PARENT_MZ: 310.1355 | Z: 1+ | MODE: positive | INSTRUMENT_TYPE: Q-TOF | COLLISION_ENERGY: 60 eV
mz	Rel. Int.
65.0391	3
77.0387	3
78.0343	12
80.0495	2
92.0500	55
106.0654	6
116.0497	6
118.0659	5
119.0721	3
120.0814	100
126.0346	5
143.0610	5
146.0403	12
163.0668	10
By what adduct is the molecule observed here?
[M+H]+
What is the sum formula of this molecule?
C18H16FN3O
Which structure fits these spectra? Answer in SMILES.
O=C(CCCc1ccccn1)Nc1cnc2c(F)cccc2c1
